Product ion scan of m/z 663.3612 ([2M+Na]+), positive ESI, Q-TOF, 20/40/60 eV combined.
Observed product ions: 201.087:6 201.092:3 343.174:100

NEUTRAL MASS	320.1848
FORMULA	C16H24N4O3
SMILES	Cc1cccc(NC(=O)CN(C)C(C)C(=O)N2CCOCC2)n1
